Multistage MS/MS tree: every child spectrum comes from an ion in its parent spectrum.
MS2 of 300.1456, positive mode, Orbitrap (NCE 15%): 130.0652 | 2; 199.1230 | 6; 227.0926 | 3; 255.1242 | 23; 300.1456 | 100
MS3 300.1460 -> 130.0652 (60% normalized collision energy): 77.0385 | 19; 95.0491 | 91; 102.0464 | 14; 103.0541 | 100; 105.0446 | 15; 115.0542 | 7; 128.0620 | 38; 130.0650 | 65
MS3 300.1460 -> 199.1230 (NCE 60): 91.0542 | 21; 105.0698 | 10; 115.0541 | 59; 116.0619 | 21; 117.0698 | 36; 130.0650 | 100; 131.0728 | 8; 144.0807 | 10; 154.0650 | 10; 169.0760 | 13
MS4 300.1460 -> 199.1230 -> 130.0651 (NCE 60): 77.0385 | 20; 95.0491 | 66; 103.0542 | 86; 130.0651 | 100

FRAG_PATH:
C15H18N5O2+ -(C6H10N4O2)-> C9H8N+
Name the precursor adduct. [M+H]+. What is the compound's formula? C15H17N5O2. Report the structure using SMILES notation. CCn1nncc1C(=O)N1Cc2ccccc2CC1C(N)=O.
